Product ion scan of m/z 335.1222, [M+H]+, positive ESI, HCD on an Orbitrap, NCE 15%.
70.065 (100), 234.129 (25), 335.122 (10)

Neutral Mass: 334.1151
Candidate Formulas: C17H19FN2O2S (-0.6 ppm), C11H18F4N2O5 (-0.8 ppm), C8H21F2N6O2PS (-0.9 ppm), C20H18N2OS (+2.8 ppm); 36 CHNOPSFCl formulas within 5 ppm
Formula: C17H19FN2O2S
Fragments: 234.129 C14H17FNO+; 70.065 C4H8N+
Smiles: Cc1ccc(CCC(=O)N2CCC(Oc3nccs3)C2)cc1F
